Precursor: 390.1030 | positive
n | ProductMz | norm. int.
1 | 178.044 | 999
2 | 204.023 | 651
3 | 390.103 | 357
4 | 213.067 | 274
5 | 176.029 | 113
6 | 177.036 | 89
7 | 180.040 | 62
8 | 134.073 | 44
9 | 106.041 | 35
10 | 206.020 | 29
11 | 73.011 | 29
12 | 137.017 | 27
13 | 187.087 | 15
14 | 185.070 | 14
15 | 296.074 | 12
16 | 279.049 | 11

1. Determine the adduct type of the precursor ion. [M+H]+
2. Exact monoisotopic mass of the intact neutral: 389.0946
3. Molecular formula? C20H15N5O2S
4. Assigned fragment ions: 213.067 C12H9N2O2+; 204.023 C9H6N3OS+; 178.044 C8H8N3S+; 176.029 C8H6N3S+
5. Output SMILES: Cc1nc(-c2ncccn2)sc1C(=O)Nc1ccc(Oc2cccnc2)cc1
6. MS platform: Bruker timsTOF Pro 2
7. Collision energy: 40 eV
8. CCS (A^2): 182.7
